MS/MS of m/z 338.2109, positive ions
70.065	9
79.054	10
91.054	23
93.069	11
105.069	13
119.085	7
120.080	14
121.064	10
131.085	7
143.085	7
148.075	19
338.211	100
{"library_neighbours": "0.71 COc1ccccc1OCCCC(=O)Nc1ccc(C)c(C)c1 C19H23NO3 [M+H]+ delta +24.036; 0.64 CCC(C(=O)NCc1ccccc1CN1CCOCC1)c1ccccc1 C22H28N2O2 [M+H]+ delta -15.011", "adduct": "[M+H]+", "candidate_formulas": "C12H25F2N7O2 (-0.5 ppm), C22H27NO2 (-1.6 ppm), C15H27N7S (-3.7 ppm), C15H32FN3S2 (+4.3 ppm), C16H33Cl2N3 (-4.5 ppm); 13 CHNOPSFCl formulas within 5 ppm", "formula": "C22H27NO2", "fragments": "148.075 C9H10NO+, 120.080 C8H10N+, 105.069 C8H9+, 93.069 C7H9+, 91.054 C7H7+", "class": "Steroids and steroid derivatives / Estrane steroids", "name": "Danatrol", "smiles": "c12oncc1CC1(C)C(=C2)CCC2C1CCC1(C)C2CCC1(O)C#C", "instrument": "Orbitrap ID-X", "collision_energy": "merged NCE 20/45/60"}
